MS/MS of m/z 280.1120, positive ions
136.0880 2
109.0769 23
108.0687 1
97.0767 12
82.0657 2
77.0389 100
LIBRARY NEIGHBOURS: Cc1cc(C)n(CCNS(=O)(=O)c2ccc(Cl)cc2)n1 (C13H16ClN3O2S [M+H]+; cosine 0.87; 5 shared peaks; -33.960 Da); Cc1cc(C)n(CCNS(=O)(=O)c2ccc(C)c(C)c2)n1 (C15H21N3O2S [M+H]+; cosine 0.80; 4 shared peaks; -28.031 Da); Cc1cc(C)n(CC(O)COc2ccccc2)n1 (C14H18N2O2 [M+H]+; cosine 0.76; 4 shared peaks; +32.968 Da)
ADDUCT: [M+H]+
FORMULA: C13H17N3O2S
FRAGMENTS: 109.0769 C6H9N2+, 97.0767 C5H9N2+, 77.0389 C6H5+
NAME: N-[2-(3,5-dimethyl-1H-pyrazol-1-yl)ethyl]benzenesulfonamide
SMILES: Cc1cc(C)n(CCNS(=O)(=O)c2ccccc2)n1
INSTRUMENT: Bruker timsTOF Pro 2
COLLISION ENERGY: 60 eV
CCS: 158.9
